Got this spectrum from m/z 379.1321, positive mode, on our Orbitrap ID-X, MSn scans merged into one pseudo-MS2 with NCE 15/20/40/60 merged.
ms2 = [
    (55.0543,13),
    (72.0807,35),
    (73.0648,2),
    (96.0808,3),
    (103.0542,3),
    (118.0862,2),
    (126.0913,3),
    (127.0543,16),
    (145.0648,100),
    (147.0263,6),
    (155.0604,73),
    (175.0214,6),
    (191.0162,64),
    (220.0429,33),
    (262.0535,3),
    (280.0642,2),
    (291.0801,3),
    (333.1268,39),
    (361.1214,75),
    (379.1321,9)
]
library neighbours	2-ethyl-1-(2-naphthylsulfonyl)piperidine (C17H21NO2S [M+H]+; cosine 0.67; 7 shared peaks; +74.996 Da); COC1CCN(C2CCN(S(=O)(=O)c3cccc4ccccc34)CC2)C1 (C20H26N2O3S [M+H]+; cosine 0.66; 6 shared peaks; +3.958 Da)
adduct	[M+H]+
candidate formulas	C18H22N2O5S (-0.3 ppm), C12H23N6O4PS (+2.4 ppm), C9H22ClF2N8O2P (-3.1 ppm); 69 CHNOPSFCl formulas within 5 ppm
formula	C18H22N2O5S
groups	carboxylic acid, amide, sulfonamide, benzene ring
smiles	c12ccccc1cc(S(=O)(=O)NCCC(=O)NCC(C)(C)C(=O)O)cc2
